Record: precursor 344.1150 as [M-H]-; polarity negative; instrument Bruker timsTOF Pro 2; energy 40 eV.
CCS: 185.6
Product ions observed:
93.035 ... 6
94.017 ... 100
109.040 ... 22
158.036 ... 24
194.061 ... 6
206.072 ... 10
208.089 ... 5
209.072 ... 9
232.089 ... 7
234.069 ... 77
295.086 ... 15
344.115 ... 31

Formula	C19H15N5O2
Smiles	c1c(OC)ncnc1C(=O)Nc1nc2ccccc2n1-c1ccccc1
Name	6-methoxy-N-(1-phenyl-1H-1,3-benzodiazol-2-yl)pyrimidine-4-carboxamide
